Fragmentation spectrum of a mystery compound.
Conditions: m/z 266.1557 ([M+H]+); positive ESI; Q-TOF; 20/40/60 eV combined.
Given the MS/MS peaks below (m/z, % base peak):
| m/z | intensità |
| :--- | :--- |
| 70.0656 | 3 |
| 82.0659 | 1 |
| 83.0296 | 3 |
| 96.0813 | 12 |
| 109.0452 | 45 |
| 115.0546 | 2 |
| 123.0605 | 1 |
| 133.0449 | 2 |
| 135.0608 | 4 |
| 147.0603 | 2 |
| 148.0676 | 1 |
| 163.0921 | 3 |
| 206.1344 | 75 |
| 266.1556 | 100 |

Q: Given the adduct [M+H]+, what is the neutral mass? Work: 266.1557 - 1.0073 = 265.1484 Da.
Formula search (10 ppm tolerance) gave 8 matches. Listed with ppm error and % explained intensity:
C15H20FNO2 +2.3 ppm, 97%
C8H17F2N7O +8.1 ppm, 68%
C10H23N3O3S +9.1 ppm, 58%
With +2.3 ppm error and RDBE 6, C15H20FNO2 fits the fragments better than the alternatives.
Can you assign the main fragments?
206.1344 C13H17FN+, loss of acetic acid (C2H4O2)
135.0608 C9H8F+, loss of C6H13NO2
109.0452 C7H6F+, loss of C8H15NO2; fluorobenzyl
96.0813 C6H10N+, loss of C9H11FO2
70.0656 C4H8N+, loss of C11H13FO2
Matched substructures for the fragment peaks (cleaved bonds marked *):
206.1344 *CN1CCC(Cc2cccc(F)c2)CC1
109.0452 *Cc1cccc(F)c1
Compound: O=C(O)CCN1CCC(Cc2cccc(F)c2)CC1; Formula: C15H20FNO2
